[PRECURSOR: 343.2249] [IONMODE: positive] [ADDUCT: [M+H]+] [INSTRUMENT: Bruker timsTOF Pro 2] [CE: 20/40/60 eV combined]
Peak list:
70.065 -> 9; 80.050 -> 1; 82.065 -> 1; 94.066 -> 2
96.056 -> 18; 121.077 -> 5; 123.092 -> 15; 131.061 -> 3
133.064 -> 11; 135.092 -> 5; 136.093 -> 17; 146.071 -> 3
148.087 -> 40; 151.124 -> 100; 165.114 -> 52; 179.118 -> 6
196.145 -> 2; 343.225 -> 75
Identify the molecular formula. C18H26N6O
Write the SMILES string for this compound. CCc1nn(C)c(CC)c1CC(=O)N1CCCC1c1ccc(N)nn1
